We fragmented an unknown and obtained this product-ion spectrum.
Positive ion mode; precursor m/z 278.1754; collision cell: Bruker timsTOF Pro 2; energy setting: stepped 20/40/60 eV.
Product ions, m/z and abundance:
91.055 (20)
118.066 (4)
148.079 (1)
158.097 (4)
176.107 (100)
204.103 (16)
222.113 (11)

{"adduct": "[M+H]+", "neutral_mass": "277.1678", "precursor_ion": "C16H24NO3+", "fragments": "222.113 C12H16NO3+; 204.103 C12H14NO2+; 176.107 C11H14NO+; 158.097 C11H12N+; 91.055 C7H7+", "neutral_losses": "C4H8 (butene) to 222.113", "diagnostic_ions": "91.055 = benzyl/tropylium", "formula": "C16H23NO3", "rdbe": "6", "groups": "amide; alcohol; benzene ring; pyrrolidine", "smiles": "C1CN(C(=O)C(OC(C)(C)C)c2ccccc2)CC1O", "name": "2-(tert-butoxy)-1-[(3S)-3-hydroxypyrrolidin-1-yl]-2-phenylethan-1-one"}
